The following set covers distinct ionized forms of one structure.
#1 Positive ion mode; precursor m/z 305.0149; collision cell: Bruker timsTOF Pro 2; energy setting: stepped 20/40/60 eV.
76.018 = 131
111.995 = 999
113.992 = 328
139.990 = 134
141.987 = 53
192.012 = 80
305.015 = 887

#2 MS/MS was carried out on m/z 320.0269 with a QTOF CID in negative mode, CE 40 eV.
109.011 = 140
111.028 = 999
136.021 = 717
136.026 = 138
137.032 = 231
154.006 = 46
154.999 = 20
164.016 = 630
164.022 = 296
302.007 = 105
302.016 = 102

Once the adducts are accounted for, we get 321.0342 from 305.0149 as [M+H-NH3]+; 321.0342 from 320.0269 as [M-H]-.
1. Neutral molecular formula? C14H12ClN3O2S
2. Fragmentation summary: from the [M-H]- precursor, 302.016 C14H9ClN3OS-; 164.016 C8H6NOS-; 137.032 C7H7NS-; 136.021 C7H6NS-
3. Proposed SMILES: NC(=O)c1c(NC(=O)c2cc(Cl)ccn2)sc2c1CCC2
4. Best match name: N-{3-carbamoyl-4H,5H,6H-cyclopenta[b]thiophen-2-yl}-4-chloropyridine-2-carboxamide
